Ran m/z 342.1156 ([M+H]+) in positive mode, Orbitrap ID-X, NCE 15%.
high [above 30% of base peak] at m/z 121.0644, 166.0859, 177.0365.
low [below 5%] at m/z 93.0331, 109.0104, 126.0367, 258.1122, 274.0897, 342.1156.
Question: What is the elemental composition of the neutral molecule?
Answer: C19H19NO3S
Question: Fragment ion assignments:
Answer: 177.0365 C10H9OS+, 166.0859 C9H12NO2+, 121.0644 C8H9O+
Question: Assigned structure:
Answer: CC(Oc1ccccc1)C(=O)NCC(c1ccsc1)c1ccco1
